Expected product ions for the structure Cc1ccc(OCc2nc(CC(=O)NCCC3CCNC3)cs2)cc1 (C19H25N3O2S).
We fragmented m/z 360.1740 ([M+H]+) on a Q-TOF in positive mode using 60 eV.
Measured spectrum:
Product m/z       RelativeIntensity
-----------------------------------
70.9954           0.05
82.9951           0.06
84.0032           0.04
91.0542           0.06
96.0811           0.29
98.0065           0.04
98.0972           1.00
110.0064          0.72
110.0966          0.10
111.0141          0.57
112.0218          0.27
113.0294          0.08
121.0652          0.06
126.0009          0.04
138.0015          0.25
139.0090          1.00
